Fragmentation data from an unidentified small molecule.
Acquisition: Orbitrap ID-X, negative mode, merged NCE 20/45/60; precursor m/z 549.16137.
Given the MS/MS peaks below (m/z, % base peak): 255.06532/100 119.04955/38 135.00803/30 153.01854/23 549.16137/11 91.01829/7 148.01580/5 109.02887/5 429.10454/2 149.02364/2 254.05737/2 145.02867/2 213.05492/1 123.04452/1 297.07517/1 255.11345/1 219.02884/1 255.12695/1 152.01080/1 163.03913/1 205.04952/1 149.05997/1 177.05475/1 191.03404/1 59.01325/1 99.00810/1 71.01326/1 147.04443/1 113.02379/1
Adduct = [M-H]-
Formula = C26H30O13
Name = Licraside
Smiles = O=C(C=Cc1ccc(O)cc1)c1ccc(OC2OC(CO)C(O)C(O)C2OC2OCC(O)(CO)C2O)cc1O
Main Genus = Glycyrrhiza
